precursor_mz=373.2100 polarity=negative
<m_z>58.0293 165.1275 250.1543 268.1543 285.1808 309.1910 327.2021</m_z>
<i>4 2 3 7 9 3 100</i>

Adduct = [M+HCOO]-
Candidate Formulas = C12H29FN4O5 (-1.2 ppm), C16H24N8 (-1.8 ppm), C15H28N4O4 (+2.3 ppm), C18H27F3N2 (-2.5 ppm), C10H29ClN8O2 (+4.9 ppm); 6 CHNOPSFCl formulas within 5 ppm
Formula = C15H28N4O4
Fragments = 327.2021 C15H27N4O4-, 268.1543 C14H22NO4-, 58.0293 C2H4NO-
Smiles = CCC(CC)C(NC(C)=O)C1C(N=C(N)N)CC(C(=O)O)C1O
Name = Peramivir
Instrument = Orbitrap ID-X
Collision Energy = NCE 20%
